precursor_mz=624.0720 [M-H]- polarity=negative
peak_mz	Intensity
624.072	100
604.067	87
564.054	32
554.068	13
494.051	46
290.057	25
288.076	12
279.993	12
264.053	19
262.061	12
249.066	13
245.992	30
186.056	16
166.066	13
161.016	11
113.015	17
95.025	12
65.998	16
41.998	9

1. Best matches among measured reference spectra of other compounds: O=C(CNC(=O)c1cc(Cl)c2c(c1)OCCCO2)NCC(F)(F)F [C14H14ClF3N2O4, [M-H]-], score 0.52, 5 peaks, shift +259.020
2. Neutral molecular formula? C26H17ClF9N3O3
3. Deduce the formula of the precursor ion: C26H16ClF9N3O3-
4. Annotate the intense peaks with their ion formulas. 604.067 C26H15ClF8N3O3-; 564.054 C24H12ClF9N3O-; 65.998 C3NO-
5. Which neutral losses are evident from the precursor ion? FH (hydrogen fluoride) to 604.067
6. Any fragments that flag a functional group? 41.998 = cyanate
7. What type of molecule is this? Naphthalenecarboxylic acids and derivatives
8. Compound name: Afoxolaner
9. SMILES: C(F)(F)(F)CNC(=O)CNC(=O)c1ccc(C2=NOC(c3cc(Cl)cc(C(F)(F)F)c3)(C(F)(F)F)C2)c2ccccc12
10. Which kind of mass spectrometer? Orbitrap ID-X, MSn scans merged into one pseudo-MS2
11. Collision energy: stepped or merged NCE 20/30/40/60
